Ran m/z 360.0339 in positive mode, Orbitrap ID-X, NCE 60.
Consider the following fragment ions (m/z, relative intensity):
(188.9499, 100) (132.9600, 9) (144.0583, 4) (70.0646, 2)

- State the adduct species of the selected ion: [M+H]+
- Neutral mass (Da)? 359.0262
- Formula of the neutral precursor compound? C14H15Cl2N3O2S
- Which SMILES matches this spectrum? CCOc1c(Cl)cc(C(=O)Nc2nnc(C(C)C)s2)cc1Cl
